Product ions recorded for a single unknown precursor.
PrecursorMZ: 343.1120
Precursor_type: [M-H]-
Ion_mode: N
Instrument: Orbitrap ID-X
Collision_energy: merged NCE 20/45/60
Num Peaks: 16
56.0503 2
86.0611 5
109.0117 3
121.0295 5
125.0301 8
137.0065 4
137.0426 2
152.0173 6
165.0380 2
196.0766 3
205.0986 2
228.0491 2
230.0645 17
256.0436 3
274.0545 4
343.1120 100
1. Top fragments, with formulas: 230.0645 C13H12NOS-, 152.0173 C7H6NOS-, 137.0065 C7H5OS-, 125.0301 C6H7NS-, 86.0611 C4H8NO-
2. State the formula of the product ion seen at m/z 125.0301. C6H7NS-
3. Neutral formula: C18H20N2O3S
4. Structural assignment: Cc1sc(NC(=O)c2ccccc2)c(C(=O)N2CCOCC2)c1C
